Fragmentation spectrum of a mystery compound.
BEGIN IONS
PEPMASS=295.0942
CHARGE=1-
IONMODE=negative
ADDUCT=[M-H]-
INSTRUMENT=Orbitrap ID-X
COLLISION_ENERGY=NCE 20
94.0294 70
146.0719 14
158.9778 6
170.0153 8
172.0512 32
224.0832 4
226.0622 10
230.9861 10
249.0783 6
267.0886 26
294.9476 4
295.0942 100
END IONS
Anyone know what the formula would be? C14H12N6O2
Compound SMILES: Cc1nnnn1-c1cccc(NC(=O)c2ccc(=O)[nH]c2)c1
